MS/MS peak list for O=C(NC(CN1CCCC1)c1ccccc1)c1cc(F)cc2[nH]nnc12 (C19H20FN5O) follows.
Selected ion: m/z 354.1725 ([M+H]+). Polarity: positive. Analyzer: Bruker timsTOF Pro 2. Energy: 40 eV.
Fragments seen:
#Peak m/z  Abundance
103.0552  153
105.0706  91
121.0656  117
132.0814  44
163.0424  442
164.0261  1000
172.1132  43
174.1284  889
182.0368  48
237.0828  53
265.0896  200
283.1000  106
CCS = 186.2
